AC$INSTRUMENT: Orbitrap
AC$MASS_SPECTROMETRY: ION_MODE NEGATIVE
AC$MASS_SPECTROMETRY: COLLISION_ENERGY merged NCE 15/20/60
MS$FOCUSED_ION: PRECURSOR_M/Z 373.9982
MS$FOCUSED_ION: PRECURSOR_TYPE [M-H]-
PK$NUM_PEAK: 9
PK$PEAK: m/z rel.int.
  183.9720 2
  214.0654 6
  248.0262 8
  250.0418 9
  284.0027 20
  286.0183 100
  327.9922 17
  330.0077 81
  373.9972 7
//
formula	C18H11Cl2NO4
smiles	O=C(O)C(=Cc1c(C(=O)O)[nH]c2cc(Cl)cc(Cl)c12)c1ccccc1
